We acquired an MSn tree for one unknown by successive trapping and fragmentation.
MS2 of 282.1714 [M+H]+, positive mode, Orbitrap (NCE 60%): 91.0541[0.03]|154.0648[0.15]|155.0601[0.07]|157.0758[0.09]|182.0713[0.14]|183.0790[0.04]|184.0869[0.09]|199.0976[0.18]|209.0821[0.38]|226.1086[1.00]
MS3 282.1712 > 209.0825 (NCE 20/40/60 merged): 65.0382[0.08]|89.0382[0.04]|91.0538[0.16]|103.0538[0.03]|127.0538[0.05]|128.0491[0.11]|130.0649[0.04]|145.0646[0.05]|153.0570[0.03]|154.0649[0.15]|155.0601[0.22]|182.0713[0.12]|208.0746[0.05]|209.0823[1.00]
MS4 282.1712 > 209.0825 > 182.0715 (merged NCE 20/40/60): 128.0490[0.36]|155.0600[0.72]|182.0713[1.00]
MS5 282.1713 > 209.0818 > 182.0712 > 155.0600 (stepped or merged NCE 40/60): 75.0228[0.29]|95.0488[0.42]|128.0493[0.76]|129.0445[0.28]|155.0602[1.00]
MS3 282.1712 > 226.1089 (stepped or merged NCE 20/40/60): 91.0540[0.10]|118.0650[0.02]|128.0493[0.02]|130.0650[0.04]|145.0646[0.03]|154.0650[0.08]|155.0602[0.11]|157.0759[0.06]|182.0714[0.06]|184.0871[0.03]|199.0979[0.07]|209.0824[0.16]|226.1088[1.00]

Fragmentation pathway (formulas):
C16H20N5+ -(C4H11N)-> C12H9N4+ -(CHN)-> C11H8N3+ -(CHN)-> C10H7N2+
C16H20N5+ -(C4H8)-> C12H12N5+
Molecular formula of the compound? C16H19N5
Annotation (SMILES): Cc1ccc(-c2nn(C(C)(C)C)c3ncnc(N)c23)cc1
